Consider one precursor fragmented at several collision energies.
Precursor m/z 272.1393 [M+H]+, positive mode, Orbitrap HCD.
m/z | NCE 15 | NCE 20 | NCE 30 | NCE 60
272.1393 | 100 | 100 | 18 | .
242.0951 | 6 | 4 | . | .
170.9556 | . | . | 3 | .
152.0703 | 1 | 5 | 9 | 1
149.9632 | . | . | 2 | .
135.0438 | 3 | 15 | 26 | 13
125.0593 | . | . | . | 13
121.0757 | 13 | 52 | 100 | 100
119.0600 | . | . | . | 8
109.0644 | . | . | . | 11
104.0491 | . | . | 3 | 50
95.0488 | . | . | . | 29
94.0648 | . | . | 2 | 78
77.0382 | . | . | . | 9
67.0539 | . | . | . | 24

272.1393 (C15H18N3O2+) rules the low-energy spectrum, and 121.0757 (C7H9N2+) rules the high-energy one.
Assign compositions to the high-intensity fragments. 135.0438 C8H7O2+, 121.0757 C7H9N2+, 109.0644 C7H9O+, 104.0491 C7H6N+, 95.0488 C6H7O+, 94.0648 C6H8N+, 67.0539 C5H7+
Which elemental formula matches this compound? C15H17N3O2
What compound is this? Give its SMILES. COc1cccc(C(=O)NC2CCc3nc[nH]c3C2)c1
